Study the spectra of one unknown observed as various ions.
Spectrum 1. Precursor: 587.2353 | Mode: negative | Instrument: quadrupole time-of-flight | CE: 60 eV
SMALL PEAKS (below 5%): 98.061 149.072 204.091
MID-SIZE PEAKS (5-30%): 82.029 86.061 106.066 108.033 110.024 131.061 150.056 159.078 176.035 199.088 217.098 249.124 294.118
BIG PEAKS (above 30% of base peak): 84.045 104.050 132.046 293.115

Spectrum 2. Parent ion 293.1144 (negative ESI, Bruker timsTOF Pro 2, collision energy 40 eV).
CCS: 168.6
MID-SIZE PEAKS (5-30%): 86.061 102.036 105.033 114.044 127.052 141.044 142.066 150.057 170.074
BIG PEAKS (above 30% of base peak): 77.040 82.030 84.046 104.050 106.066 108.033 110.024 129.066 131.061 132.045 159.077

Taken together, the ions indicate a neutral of 294.1213 from 587.2353 as [2M-H]-; 294.1217 from 293.1144 as [M-H]-.
formula: C14H18N2O5
fragments: from the [2M-H]- precursor, 293.115 C14H17N2O5-; 132.046 C8H6NO-; 131.061 C8H7N2-; 104.050 C7H6N-; 84.045 C4H6NO-
smiles: COC1COCC1NC(=O)NCc1cccc(C(=O)O)c1
